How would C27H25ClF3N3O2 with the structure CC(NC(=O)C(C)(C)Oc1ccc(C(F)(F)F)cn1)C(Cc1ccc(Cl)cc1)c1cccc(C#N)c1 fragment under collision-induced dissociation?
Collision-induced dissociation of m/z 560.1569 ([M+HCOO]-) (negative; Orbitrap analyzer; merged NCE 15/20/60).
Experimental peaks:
102.0346; 10 <C7H4N-> | 142.0108; 3 <C6H2F2NO-> | 162.0171; 100 <C6H3F3NO-> | 240.0586; 6 <C15H11ClN-> | 351.1266; 4 <C21H20ClN2O-> | 428.1143; 14 | 514.1501; 46 <C27H24ClF3N3O2->
